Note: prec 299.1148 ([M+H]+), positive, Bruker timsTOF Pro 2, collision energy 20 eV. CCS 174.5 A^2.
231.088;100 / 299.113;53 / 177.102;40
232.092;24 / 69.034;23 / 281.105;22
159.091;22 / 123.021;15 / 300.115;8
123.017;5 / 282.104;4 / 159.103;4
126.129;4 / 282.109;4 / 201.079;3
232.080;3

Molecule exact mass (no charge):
298.1066
What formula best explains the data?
C15H14N4O3
Substructures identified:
amide; benzene ring
Translate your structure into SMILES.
O=C(Nc1cccc(NC(=O)C2CC2)c1)c1ccc(=O)[nH]n1
Structure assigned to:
N-(3-cyclopropaneamidophenyl)-6-oxo-1,6-dihydropyridazine-3-carboxamide
